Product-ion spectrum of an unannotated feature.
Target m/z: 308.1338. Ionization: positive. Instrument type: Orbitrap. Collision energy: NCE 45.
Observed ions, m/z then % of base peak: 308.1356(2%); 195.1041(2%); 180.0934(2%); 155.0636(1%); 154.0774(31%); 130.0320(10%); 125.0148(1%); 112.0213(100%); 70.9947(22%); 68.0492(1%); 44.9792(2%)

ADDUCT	[M+H]+
FORMULA	C14H18FN5S
SMILES	Cc1nc(CN2CCN(c3ncnc(C)c3F)CC2)cs1
